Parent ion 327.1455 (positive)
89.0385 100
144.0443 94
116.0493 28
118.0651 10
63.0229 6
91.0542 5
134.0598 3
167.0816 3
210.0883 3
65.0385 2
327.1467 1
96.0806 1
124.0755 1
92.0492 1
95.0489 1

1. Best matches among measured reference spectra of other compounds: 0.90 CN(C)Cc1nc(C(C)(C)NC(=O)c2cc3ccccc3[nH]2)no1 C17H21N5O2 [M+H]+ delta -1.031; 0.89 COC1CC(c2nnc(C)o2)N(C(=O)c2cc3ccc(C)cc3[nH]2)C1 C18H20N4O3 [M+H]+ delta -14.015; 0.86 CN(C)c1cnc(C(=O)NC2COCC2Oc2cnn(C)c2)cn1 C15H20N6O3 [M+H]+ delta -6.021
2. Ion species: [M+H]+
3. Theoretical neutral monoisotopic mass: 326.1379
4. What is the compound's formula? C17H18N4O3
5. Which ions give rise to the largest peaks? 144.0443 C9H6NO+; 134.0598 C8H8NO+; 118.0651 C8H8N+; 116.0493 C8H6N+; 91.0542 C7H7+; 89.0385 C7H5+; 63.0229 C5H3+
6. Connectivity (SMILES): O=C1NC(=O)C2(CCCCC2NC(=O)c2cc3ccccc3[nH]2)N1
7. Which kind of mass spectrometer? Orbitrap ID-X, MSn scans merged into one pseudo-MS2
8. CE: NCE 20/30/40/60 merged
